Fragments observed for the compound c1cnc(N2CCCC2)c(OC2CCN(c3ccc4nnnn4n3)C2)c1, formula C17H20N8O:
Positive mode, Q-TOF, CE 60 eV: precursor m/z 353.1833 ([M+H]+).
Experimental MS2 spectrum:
Large (30-100%) at m/z 77.0393 79.0548 82.0296 [C4H4NO+] 106.0659 [C7H8N+] 123.0558 [C6H7N2O+] 132.0683 [C8H8N2+] 135.0566 [C7H7N2O+] 163.0875 [C9H11N2O+] 165.1025 [C9H13N2O+].
Medium (5-30%) at m/z 78.0347 [C5H4N+] 94.0293 [C5H4NO+] 95.0371 117.0579 [C8H7N+] 121.0413 [C6H5N2O+] 131.0612 [C8H7N2+].
